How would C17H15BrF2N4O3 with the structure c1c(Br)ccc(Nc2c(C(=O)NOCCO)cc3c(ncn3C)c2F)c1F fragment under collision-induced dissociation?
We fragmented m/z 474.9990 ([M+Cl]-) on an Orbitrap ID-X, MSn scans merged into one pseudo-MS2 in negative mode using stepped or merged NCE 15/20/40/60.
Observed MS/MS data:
78.9184 617
108.9962 189
356.9772 78
357.9858 41
361.9603 117
376.9839 102
439.0207 999
